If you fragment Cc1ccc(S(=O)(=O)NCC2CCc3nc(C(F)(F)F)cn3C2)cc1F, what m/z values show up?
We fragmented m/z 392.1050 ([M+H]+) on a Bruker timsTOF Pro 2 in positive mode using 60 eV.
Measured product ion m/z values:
moz <- c(83.0291, 109.0452, 130.0343, 149.0326, 150.0406, 163.0523, 168.0496, 169.0578, 173.0071, 175.0484, 183.0735, 189.0641)
relInt <- c(12, 100, 13, 12, 38, 24, 11, 22, 9, 10, 13, 95)
annotation <- c(NA, "C7H6F+", NA, "C5H4F3N2+", NA, NA, NA, NA, "C7H6FO2S+", NA, NA, NA)
